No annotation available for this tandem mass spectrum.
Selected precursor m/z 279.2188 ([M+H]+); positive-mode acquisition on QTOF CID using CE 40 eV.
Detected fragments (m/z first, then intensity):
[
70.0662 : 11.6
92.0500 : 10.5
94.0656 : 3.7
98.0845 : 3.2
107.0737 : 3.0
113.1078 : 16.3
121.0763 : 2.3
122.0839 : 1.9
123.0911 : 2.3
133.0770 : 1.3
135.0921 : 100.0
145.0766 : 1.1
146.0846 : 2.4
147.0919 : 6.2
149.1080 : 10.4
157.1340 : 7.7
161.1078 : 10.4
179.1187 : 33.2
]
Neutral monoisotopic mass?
278.2107
Which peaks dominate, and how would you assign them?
179.1187 C10H15N2O+, 161.1078 C10H13N2+, 157.1340 C8H17N2O+, 149.1080 C9H13N2+, 135.0921 C8H11N2+, 113.1078 C6H13N2+, 92.0500 C6H6N+, 70.0662 C4H8N+
Loss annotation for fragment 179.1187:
C5H12N2
Chemical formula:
C15H26N4O
2D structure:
Cc1cccc(N(C)CC(O)CN2CCN(C)CC2)n1
